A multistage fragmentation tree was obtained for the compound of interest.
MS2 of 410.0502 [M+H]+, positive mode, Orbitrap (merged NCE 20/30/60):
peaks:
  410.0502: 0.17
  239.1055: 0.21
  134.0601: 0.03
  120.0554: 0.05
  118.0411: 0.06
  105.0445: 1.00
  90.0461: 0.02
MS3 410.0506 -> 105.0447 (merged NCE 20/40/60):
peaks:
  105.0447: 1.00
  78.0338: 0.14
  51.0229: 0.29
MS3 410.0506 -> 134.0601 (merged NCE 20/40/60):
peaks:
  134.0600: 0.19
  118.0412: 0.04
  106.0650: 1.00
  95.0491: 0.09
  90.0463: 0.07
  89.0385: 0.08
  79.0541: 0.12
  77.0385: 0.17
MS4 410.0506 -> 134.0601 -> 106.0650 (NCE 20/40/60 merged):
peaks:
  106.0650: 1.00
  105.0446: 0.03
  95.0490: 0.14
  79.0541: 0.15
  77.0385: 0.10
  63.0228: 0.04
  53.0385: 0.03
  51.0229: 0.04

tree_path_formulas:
C20H17BrN3O2+ -(C14H12BrNO2)-> C6H5N2+
C20H17BrN3O2+ -(C12H9BrN2O)-> C8H8NO+ -(CO)-> C7H8N+
{"formula": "C20H16BrN3O2", "smiles": "O=C(NN=Cc1ccncc1)c1ccc(COc2ccccc2Br)cc1"}
